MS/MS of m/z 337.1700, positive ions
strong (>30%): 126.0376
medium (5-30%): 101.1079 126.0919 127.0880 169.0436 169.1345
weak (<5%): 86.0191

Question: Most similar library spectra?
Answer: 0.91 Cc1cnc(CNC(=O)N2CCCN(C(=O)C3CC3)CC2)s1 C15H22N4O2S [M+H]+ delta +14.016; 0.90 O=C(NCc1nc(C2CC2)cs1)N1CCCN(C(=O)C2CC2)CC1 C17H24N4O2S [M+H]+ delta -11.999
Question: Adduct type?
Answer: [M+H]+
Question: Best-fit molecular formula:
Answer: C16H24N4O2S
Question: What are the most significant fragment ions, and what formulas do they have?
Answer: 169.1345 C9H17N2O+; 169.0436 C7H9N2OS+; 127.0880 C6H11N2O+; 126.0919 C7H12NO+; 126.0376 C6H8NS+; 101.1079 C5H13N2+
Question: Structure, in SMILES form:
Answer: Cc1nc(CNC(=O)N2CCCN(C(=O)C3CC3)CC2)sc1C
Question: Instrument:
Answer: Bruker timsTOF Pro 2
Question: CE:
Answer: 40 eV
Question: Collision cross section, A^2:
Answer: 172.2
